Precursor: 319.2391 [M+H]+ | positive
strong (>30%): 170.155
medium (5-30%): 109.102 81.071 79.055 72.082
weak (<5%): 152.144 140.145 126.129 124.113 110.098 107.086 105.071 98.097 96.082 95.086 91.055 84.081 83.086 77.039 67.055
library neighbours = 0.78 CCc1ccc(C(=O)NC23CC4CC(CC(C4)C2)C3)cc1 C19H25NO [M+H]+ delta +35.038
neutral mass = 318.2307
candidate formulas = C18H35ClO2 (-2.3 ppm), C19H30N2O2 (+3.4 ppm), C24H30 (-9.2 ppm); 10 CHNOPSFCl formulas within 10 ppm
formula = C19H30N2O2
diagnostic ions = 77.039 = phenyl
smiles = Cc1ccc(NC(=O)C(C)N2CCCC(CCO)CC2)cc1C
instrument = Bruker timsTOF Pro 2
collision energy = 60 eV
